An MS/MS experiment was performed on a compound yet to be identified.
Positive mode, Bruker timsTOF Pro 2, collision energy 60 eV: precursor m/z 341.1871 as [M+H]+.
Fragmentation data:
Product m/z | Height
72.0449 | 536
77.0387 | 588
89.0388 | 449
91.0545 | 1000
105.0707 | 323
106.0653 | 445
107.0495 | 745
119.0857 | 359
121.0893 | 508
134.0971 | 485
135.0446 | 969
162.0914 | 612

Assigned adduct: [M+H]+. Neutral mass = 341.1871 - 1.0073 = 340.1798 Da.
Filtering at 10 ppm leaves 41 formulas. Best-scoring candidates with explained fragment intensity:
C17H25FN2O4 0.0 ppm, 100%
C13H24N8OS +1.3 ppm, 100%
C20H24N2O3 +3.3 ppm, 100%
Coverage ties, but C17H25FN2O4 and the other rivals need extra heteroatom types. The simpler C20H24N2O3 is right (+3.3 ppm; RDBE 10).
My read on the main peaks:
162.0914 C10H12NO+, loss of C10H13NO2
135.0446 C8H7O2+, loss of C12H18N2O
134.0971 C9H12N+, loss of C11H13NO3
121.0893 C8H11N+, loss of C12H14NO3
107.0495 C7H7O+, loss of C13H18N2O2
91.0545 C7H7+, loss of C13H18N2O3
89.0388 C7H5+, loss of C13H20N2O3
77.0387 C6H5+, loss of C14H20N2O3; phenyl
72.0449 C3H6NO+, loss of C17H19NO2
Fragmentation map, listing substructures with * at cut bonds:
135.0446 *Oc1cc(C(*)=O)ccc1C
121.0893 *Nc1cc(C)cc(C)c1
107.0495 *Oc1cc(*)ccc1C
72.0449 *C(=O)N(C)C
Annotation: Cc1cc(C)cc(NC(=O)COc2cc(C(=O)N(C)C)ccc2C)c1, C20H24N2O3
